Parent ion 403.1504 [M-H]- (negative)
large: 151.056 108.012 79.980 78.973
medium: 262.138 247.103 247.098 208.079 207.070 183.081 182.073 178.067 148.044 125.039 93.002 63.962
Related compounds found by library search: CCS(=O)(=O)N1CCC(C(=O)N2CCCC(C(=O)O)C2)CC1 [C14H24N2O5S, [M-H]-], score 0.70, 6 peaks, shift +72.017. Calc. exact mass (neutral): 404.1570. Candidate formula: C21H25FN2O3S. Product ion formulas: 178.067 C10H9FNO-; 151.056 C12H7-; 108.012 C2H6NO2S-; 79.980 H2NO2S-; 78.973 HNO2S-. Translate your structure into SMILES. CCS(=O)(=O)N1CCC(C(=O)NCc2ccc(-c3ccccc3)cc2F)CC1. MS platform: Bruker timsTOF Pro 2. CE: 60 eV. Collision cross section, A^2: 200.5.
